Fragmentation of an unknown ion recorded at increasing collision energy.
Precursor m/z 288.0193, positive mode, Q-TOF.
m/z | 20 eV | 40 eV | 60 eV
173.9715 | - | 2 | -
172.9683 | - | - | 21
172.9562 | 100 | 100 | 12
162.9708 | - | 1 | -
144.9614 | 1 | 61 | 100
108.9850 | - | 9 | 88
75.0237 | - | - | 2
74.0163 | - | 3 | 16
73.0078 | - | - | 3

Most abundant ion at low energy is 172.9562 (C7H3Cl2O+); at high energy it is 144.9614 (C6H3Cl2+).
Adduct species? [M+H]+. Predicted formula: C12H11Cl2NO3. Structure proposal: C1CC1N(CC(=O)O)C(=O)c1cccc(Cl)c1Cl.
